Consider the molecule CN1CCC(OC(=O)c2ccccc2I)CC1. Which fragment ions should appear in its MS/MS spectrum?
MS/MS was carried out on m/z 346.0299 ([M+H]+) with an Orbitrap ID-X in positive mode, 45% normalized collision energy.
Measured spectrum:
mz,intensity
44.0494,67
55.0540,7
70.0648,15
94.0410,4
98.0961,100
114.0910,5
230.9299,35
346.0292,9
